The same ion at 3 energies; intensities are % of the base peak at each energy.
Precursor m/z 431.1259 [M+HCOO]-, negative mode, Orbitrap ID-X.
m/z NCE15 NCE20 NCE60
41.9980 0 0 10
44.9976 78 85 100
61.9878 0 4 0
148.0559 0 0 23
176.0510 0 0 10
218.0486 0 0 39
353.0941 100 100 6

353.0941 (C19H14FN2O4-) rules the low-energy spectrum, and 44.9976 (CHO2-) rules the high-energy one.
{"fragments": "353.0941 C19H14FN2O4-; 44.9976 CHO2-; 41.9980 CNO-", "formula": "C20H19FN2O5", "smiles": "COC(=O)N1CCc2ccc(F)cc2C1C(=O)NCc1ccc2c(c1)OCO2"}
